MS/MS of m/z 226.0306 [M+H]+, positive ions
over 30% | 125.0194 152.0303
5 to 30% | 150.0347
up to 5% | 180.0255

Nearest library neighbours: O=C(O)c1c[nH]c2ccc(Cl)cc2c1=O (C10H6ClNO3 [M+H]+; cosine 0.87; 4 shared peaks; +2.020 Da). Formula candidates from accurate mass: C8H7F4NS (-0.9 ppm), C7H10Cl2FN3 (-1.1 ppm), C10H5F2NO3 (-1.9 ppm); 9 CHNOPSFCl formulas within 5 ppm. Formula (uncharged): C10H5F2NO3. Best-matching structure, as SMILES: O=C(O)c1coc(-c2c(F)cccc2F)n1. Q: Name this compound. 2-(2,6-difluorophenyl)-1,3-oxazole-4-carboxylic acid. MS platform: Orbitrap ID-X. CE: 60% (normalized).
